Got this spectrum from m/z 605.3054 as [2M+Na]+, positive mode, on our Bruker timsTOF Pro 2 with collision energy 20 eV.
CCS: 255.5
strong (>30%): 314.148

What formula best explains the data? C15H21N3O3
Ring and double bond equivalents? 7
